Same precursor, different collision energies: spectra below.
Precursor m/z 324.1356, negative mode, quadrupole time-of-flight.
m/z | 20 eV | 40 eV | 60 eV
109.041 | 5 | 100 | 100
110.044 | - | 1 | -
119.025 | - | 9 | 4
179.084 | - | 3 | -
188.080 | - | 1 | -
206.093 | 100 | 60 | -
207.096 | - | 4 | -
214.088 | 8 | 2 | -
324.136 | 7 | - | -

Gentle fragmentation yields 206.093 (C10H12N3O2-) as the main ion, while stronger fragmentation makes 109.041 (C5H5N2O-) the main ion.
Adduct	[M-H]-
Formula	C18H19N3O3
Smiles	O=C(Nc1ncccc1O)C1CCCN1C(=O)Cc1ccccc1
